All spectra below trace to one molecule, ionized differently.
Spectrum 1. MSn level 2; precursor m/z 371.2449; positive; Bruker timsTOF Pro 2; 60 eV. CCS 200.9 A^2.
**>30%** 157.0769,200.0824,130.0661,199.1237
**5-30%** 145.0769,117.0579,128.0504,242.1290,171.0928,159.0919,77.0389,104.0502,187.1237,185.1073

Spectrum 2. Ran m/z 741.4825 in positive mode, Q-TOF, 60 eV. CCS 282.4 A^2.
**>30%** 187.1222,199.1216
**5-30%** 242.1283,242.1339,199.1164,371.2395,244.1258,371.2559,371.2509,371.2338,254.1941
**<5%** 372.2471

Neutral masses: 370.2376 from 371.2449 as [M+H]+; 370.2376 from 741.4825 as [2M+H]+.
1. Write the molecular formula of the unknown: C21H30N4O2
2. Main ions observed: from the [2M+H]+ precursor, 242.1283 C14H16N3O+, 199.1216 C13H15N2+, 187.1222 C12H15N2+
3. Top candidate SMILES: CC(C)c1nn(-c2ccccc2)cc1CNC(=O)NCC1CCOC1(C)C
4. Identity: 1-[(2,2-dimethyloxolan-3-yl)methyl]-3-{[1-phenyl-3-(propan-2-yl)-1H-pyrazol-4-yl]methyl}urea
